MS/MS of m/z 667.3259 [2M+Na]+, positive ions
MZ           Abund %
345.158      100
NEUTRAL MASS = 322.1681
FORMULA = C20H22N2O2
INSTRUMENT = Bruker timsTOF Pro 2
COLLISION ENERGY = 60 eV
CCS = 264.3
